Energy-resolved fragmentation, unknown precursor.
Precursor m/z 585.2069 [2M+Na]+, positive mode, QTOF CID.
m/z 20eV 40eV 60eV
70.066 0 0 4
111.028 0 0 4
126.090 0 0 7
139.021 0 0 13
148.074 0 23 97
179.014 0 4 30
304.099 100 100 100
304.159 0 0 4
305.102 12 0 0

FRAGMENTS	148.074 C7H11NNaO+; 139.021 C7H7OS+
FORMULA	C14H19NO3S
NAME	3-[N-cyclopropyl-1-(3-ethylthiophen-2-yl)formamido]-2-methylpropanoic acid
SMILES	C(=O)(O)C(C)CN(C(=O)c1sccc1CC)C1CC1
